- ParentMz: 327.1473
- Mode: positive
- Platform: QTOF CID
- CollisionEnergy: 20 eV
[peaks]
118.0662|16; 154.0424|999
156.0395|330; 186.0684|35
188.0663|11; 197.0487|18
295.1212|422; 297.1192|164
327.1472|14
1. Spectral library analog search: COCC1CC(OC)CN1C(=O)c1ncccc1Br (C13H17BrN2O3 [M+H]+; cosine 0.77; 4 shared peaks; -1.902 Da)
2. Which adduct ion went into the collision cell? [M+H]+
3. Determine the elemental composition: C16H23ClN2O3
4. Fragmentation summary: 295.1212 C15H20ClN2O2+; 186.0684 C9H13ClNO+; 154.0424 C8H9ClN+
5. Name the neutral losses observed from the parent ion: CH4O (methanol) to 295.1212
6. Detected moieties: alcohol, methoxy, urea, benzene ring, aryl chloride
7. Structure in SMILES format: COC(CNC(=O)NC1CCC(O)CC1)c1ccc(Cl)cc1
